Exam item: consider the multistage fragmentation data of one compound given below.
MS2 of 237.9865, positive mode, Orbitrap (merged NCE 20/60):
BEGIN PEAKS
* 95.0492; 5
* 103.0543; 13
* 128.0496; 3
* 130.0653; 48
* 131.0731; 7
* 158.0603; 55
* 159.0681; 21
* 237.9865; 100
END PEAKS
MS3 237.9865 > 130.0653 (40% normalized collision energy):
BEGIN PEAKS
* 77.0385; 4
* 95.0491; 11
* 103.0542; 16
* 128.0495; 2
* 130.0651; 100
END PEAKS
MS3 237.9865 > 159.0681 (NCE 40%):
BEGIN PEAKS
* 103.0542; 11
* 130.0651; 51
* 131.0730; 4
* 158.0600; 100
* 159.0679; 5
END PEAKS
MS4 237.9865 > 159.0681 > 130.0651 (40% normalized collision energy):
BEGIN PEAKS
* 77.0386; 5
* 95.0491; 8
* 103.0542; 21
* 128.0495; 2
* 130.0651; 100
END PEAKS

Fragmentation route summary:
C10H9BrNO+ -(CHBrO)-> C9H8N+
C10H9BrNO+ -(Br)-> C10H9NO+ -(CHO)-> C9H8N+
Q: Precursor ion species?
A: [M+H]+
Q: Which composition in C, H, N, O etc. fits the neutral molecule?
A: C10H8BrNO
Q: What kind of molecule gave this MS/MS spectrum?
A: Quinolines and derivatives / Haloquinolines
Q: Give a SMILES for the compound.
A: Cc1cc(Br)c(O)c2ncccc12
Q: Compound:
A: Tilbroquinol
